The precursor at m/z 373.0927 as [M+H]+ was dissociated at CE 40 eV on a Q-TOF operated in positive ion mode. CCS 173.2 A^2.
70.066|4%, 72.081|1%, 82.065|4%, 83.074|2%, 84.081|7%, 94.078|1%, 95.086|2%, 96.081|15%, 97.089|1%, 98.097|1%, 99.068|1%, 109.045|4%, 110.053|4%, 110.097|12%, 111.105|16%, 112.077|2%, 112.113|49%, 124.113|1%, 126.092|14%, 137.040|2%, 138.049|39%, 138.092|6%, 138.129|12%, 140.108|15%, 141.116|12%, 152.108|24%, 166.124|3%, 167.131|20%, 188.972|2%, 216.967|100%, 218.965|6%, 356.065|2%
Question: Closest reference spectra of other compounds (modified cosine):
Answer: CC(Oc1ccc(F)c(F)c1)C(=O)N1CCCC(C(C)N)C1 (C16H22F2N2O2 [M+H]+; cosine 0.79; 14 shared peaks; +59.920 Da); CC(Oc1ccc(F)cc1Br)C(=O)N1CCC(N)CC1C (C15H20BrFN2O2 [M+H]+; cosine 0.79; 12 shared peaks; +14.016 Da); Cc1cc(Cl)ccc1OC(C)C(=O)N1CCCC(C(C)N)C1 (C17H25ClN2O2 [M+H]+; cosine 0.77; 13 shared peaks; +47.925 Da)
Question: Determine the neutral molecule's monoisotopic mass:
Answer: 372.0849
Question: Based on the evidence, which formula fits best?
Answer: C16H22BrFN2O2
Question: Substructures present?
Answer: amide; primary amine; benzene ring; piperidine; aryl fluoride; aryl bromide
Question: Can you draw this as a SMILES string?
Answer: Fc1ccc(OC(C)C(=O)N2CCCC(C(C)N)C2)c(Br)c1
